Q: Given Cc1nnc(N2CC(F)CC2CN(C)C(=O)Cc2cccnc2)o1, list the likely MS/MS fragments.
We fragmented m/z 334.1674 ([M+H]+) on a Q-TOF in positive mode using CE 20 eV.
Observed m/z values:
120.0448   8 C7H6NO+
176.0823   8 C9H10N3O+
215.1310   100 C9H16FN4O+
334.1678   17 C16H21FN5O2+
CCS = 174.5
